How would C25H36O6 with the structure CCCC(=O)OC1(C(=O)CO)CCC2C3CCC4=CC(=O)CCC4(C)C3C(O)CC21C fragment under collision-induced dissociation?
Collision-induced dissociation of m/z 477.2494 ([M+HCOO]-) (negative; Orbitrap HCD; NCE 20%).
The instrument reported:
• 44.9976 <1000>
• 87.0444 <164>
• 343.1903 <163>
• 477.2487 <25>
